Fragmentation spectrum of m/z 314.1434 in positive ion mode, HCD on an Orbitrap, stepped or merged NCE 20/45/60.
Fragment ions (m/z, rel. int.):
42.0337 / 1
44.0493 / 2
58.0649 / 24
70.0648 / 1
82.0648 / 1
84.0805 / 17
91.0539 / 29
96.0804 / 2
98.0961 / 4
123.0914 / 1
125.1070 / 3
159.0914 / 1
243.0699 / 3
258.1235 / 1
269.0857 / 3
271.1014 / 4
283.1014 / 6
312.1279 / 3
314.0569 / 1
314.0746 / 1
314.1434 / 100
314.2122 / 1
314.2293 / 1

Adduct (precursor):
[M+H]+
State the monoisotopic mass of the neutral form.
313.1361
What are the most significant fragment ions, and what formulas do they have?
283.1014 C15H15N4S+, 271.1014 C14H15N4S+, 269.0857 C14H13N4S+, 243.0699 C12H11N4S+, 98.0961 C6H12N+, 91.0539 C7H7+, 84.0805 C5H10N+, 58.0649 C3H8N+
Based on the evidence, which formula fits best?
C16H19N5S
What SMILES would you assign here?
CN1CCCC(c2nnc3sc(Cc4ccccc4)nn23)C1
